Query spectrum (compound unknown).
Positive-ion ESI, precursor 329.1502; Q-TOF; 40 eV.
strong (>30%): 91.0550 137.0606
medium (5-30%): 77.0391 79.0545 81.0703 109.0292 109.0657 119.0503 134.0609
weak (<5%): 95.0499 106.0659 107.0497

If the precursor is [M+H]+, then M = 329.1502 - 1.0073 = 328.1429 Da.
Filtering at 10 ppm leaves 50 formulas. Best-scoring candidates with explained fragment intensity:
C11H20N8O2S -0.2 ppm, 100%
C15H21FN2O5 -1.6 ppm, 100%
C18H20N2O4 +1.9 ppm, 100%
C13H21ClN6O2 +4.5 ppm, 100%
C12H21N6O3P +5.0 ppm, 100%
Tie-break: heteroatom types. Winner C18H20N2O4 (+1.9 ppm, RDBE 10); runner-up C11H20N8O2S needs more element kinds.
Assign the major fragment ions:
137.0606 C8H9O2+, loss of C10H12N2O2
119.0503 C8H7O+, loss of C10H14N2O3
109.0657 C7H9O+, loss of C11H12N2O3
91.0550 C7H7+, loss of C11H14N2O4
81.0703 C6H9+, loss of C12H12N2O4
79.0545 C6H7+, loss of C12H14N2O4
77.0391 C6H5+, loss of C12H16N2O4; phenyl
Explained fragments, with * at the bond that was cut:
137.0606 *C(=O)c1occc1C(C)C
109.0657 *c1occc1C(C)C
79.0545 *c1ccccc1*
77.0391 *c1ccccc1*
Spectrum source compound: c1(C(C)C)ccoc1C(=O)N1CC(C(=O)NC)Oc2ccccc21, C18H20N2O4.
